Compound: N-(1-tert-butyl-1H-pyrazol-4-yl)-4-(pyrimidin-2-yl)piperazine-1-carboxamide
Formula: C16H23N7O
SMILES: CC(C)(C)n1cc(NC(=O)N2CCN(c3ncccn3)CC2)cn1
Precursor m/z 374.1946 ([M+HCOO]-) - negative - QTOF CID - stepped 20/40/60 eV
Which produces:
94.042 (0.13), 108.056 (0.03), 134.072 (0.05), 163.099 (0.73), 328.189 (1.00)
Ion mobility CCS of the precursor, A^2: 202.3
